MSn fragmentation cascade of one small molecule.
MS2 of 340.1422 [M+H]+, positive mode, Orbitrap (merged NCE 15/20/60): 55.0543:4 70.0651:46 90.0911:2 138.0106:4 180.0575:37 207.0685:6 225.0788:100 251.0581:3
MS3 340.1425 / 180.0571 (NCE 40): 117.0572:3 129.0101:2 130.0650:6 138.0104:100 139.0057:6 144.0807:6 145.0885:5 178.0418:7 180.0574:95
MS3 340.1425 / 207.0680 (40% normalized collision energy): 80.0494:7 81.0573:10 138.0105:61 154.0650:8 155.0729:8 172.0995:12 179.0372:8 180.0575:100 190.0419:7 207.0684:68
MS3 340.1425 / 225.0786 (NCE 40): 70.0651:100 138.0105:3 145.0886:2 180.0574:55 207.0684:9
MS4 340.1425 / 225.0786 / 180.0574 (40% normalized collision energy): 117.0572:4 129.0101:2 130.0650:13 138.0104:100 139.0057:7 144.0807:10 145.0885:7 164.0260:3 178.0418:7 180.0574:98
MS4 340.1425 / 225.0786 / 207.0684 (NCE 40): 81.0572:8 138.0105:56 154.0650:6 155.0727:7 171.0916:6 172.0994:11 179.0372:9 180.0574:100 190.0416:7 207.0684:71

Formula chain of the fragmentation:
C16H23ClN3O3+, minus C6H12N2O3 gives C10H11ClN+
C16H23ClN3O3+, minus C5H11NO3 gives C11H12ClN2+
C16H23ClN3O3+, minus C5H9NO2 gives C11H14ClN2O+, minus CH3NO gives C10H11ClN+
C16H23ClN3O3+, minus C5H9NO2 gives C11H14ClN2O+, minus H2O gives C11H12ClN2+
1. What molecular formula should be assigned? C16H22ClN3O3
2. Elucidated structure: CCC(CO)NC(=O)NC1CCCN(c2ccccc2Cl)C1=O
3. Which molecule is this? 1-[1-(2-chlorophenyl)-2-oxopiperidin-3-yl]-3-[(2R)-1-hydroxybutan-2-yl]urea
